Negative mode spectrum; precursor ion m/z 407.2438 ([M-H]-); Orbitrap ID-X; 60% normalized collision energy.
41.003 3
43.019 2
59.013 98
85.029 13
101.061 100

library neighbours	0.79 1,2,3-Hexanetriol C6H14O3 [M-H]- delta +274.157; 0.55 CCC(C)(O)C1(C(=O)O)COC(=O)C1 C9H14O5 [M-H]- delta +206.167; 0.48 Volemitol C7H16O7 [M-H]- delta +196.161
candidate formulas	C23H36O6 (-0.3 ppm), C19H33ClN8 (-1.5 ppm), C12H29F5N10 (+3.4 ppm), C16H34ClFN8O (-4.3 ppm); 22 CHNOPSFCl formulas within 5 ppm
formula	C23H36O6
fragments	101.061 C5H9O2-; 85.029 C4H5O2-; 59.013 C2H3O2-
class	Hydroxy acids and derivatives / Medium-chain hydroxy acids and derivatives
smiles	CCC(C)C(=O)OC1CCC=C2C=CC(C)C(CCC(O)CC(O)CC(=O)O)C21
name	Mevinic acid
